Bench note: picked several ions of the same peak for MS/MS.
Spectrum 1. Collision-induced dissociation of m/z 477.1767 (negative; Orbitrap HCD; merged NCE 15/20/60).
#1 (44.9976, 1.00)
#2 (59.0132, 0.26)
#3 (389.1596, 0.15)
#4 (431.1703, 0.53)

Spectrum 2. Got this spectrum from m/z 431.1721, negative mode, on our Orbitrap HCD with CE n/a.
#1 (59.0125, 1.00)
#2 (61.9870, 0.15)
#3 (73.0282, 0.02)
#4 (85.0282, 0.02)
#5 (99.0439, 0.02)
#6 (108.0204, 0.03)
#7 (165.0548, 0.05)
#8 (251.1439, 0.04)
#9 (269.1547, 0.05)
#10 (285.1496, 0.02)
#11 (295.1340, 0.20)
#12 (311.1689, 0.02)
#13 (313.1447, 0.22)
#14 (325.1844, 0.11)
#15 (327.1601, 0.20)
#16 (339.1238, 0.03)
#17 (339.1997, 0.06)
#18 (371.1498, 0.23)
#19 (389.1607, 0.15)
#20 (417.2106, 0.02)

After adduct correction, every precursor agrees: 432.1785 from 477.1767 as [M+HCOO]-, 432.1794 from 431.1721 as [M-H]-.
Formula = C23H28O8
Fragments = from the [M+HCOO]- precursor, 431.1703 C23H27O8-, 389.1596 C21H25O7-, 59.0132 C2H3O2-, 44.9976 CHO2-
Np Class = Terpenoids > Diterpenoids > Spongiane diterpenoids
Smiles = O=C(OC)C1CC(OC(C)=O)C(=O)C2C1(C)CCC1C(=O)OC(c3ccoc3)CC12C
Name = Salvinorin A
